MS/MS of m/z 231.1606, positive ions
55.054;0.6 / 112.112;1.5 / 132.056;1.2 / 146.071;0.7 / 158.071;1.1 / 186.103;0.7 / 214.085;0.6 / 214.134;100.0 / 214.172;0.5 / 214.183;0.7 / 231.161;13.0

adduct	[M+H]+
formula	C13H18N4
neutral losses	H3N (ammonia) to 214.134
smiles	N#Cc1ccc(N2CCC(CCN)CC2)cn1
name	5-[4-(2-aminoethyl)piperidin-1-yl]pyridine-2-carbonitrile
instrument	Orbitrap ID-X
collision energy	20% (normalized)
